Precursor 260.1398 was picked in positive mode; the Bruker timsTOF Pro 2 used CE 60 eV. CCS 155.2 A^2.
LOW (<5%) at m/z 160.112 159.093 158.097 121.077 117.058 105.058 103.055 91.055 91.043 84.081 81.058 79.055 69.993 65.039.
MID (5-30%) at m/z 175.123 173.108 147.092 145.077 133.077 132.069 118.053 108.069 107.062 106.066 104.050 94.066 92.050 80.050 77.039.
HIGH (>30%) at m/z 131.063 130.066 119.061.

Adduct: [M+H-NH3]+
Formula: C14H20N4O2
Smiles: NC(=O)NC(=O)CNc1ccccc1N1CCCCC1
